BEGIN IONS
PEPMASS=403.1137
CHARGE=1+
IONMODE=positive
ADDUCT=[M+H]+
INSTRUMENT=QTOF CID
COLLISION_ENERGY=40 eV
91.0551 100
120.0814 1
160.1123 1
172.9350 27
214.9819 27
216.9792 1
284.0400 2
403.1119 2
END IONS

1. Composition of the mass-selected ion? C19H24BrN4O+
2. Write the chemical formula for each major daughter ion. 214.9819 C7H8BrN2O+, 172.9350 C4H2BrN2O+, 91.0551 C7H7+
3. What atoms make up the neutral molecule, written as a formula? C19H23BrN4O
4. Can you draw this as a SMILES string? CC(C)n1cc(Br)c(C(=O)N2CC3(CN(Cc4ccccc4)C3)C2)n1
